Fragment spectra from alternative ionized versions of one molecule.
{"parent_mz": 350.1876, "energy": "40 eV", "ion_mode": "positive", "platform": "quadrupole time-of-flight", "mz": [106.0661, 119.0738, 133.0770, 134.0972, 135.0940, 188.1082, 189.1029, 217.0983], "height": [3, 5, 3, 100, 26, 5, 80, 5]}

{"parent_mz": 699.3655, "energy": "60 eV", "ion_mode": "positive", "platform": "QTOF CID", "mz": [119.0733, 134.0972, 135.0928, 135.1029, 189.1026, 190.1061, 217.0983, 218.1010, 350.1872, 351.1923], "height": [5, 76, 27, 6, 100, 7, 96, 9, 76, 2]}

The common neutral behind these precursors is 349.1803 from 350.1876 as [M+H]+; 349.1791 from 699.3655 as [2M+H]+.
{"formula": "C21H23N3O2", "fragments": "from the [2M+H]+ precursor, 350.1872 C21H24N3O2+, 217.0983 C12H13N2O2+, 189.1026 C11H13N2O+, 135.0928 C8H11N2+, 134.0972 C9H12N+", "smiles": "O=C1CC(C(=O)N2CCCc3ncccc32)CN1c1ccc(CC)cc1"}
